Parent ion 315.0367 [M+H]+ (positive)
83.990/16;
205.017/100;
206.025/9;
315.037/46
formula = C14H10N4OS2
fragments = 206.025 C8H6N4OS+, 205.017 C8H5N4OS+
groups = thioether, benzene ring, furan
smiles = c1ccc(SCc2nnc3sc(-c4ccco4)nn23)cc1
instrument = Orbitrap ID-X
collision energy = NCE 20
